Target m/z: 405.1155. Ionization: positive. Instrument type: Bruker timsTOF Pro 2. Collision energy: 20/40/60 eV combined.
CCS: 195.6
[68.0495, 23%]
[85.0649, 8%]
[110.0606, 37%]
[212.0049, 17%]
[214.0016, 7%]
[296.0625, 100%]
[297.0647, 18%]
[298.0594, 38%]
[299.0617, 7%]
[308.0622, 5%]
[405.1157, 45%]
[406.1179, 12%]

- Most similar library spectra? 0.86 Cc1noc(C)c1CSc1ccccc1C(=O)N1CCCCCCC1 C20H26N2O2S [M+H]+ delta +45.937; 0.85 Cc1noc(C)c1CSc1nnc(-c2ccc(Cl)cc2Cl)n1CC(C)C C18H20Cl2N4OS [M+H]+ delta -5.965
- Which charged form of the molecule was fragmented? [M+H]+
- What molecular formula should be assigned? C19H21ClN4O2S
- Write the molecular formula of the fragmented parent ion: C19H22ClN4O2S+
- What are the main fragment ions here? 296.0625 C13H15ClN3OS+, 110.0606 C6H8NO+, 68.0495 C4H6N+
- Elucidated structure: n1nc(-c2ccc(Cl)cc2)n(CC2CCCO2)c1SCc1c(C)noc1C
